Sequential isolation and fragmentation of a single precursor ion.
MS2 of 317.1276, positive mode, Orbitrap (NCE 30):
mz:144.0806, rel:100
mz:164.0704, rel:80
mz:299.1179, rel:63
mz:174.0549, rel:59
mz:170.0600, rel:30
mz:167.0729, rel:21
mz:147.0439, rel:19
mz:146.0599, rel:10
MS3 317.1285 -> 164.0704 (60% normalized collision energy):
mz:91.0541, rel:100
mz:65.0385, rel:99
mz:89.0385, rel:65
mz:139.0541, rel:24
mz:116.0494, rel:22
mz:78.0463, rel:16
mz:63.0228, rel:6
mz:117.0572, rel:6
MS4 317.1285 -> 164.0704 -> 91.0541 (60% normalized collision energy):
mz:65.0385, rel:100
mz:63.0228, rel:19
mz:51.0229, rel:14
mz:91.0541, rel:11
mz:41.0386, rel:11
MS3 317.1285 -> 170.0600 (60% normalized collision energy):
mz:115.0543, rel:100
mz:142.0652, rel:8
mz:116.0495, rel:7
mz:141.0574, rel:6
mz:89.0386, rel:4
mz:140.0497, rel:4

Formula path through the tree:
C20H17N2O2+ -(C9H9NO)-> C11H8NO+
ADDUCT	[M+H]+
FORMULA	C20H16N2O2
SMILES	Cc1ccc2onc(CC(=O)Nc3ccc4ccccc4c3)c2c1
